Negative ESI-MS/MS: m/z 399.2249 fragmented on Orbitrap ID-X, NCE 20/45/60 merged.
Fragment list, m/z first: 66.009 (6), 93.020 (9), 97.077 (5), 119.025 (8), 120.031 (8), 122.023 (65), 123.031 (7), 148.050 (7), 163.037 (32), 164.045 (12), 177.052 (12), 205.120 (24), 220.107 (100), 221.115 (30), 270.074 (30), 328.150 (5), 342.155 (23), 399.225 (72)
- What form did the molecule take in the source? [M-H]-
- Chemical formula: C19H28N8O2
- What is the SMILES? CCCCNc1nc(N)c2[nH]c(=O)n(Cc3ccc(OCCN(C)C)nc3)c2n1
